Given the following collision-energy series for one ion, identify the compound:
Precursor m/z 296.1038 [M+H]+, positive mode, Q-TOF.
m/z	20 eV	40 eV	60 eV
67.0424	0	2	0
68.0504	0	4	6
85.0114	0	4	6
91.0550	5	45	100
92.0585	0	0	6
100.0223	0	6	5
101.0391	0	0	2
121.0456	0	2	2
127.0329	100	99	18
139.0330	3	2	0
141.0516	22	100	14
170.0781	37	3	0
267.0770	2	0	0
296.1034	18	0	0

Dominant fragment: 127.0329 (C5H7N2S+) at low energy, 91.0550 (C7H7+) at high energy.
1. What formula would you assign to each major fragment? 170.0781 C9H10F2N+, 141.0516 C8H7F2+, 127.0329 C5H7N2S+, 91.0550 C7H7+
2. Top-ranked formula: C14H15F2N3S
3. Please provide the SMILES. FC(F)C(NCc1nnc(C2CC2)s1)c1ccccc1
